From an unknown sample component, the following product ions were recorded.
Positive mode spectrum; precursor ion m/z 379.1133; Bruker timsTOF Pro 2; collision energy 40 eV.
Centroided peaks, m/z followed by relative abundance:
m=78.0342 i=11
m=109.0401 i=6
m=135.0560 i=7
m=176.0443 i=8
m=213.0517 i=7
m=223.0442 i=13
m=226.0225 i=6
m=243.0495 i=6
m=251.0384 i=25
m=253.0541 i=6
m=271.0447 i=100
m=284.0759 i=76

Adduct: [M+H]+
Precursor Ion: C16H14F3N6O2+
Formula: C16H13F3N6O2
Groups: amide; methoxy; pyridine; pyrazole; trifluoromethyl
Smiles: COc1ccc(-n2ncc(C(=O)N(C)c3ccccn3)c2C(F)(F)F)nn1
